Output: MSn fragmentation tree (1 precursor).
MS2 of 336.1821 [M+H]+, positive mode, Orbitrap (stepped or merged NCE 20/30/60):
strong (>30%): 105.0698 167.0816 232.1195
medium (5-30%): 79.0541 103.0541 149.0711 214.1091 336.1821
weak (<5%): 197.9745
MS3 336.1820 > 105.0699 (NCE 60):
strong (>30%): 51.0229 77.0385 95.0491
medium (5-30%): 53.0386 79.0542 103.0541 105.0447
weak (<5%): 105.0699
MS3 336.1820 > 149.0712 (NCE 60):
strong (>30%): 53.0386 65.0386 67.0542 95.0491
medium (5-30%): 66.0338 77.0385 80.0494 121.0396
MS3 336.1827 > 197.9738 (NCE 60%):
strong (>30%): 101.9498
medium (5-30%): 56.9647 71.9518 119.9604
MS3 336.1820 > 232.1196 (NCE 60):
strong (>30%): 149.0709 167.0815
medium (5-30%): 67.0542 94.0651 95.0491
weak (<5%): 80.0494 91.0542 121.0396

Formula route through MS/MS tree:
C19H22N5O+ -(C11H13N5O)-> C8H9+
C19H22N5O+ -(C11H13N3)-> C8H9N2O+
C19H22N5O+ -(C8H8)-> C11H14N5O+
Assigned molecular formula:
C19H21N5O
Connectivity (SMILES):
CC(c1ccccc1)n1ccc(NC(=O)c2n[nH]c3c2CCCC3)n1
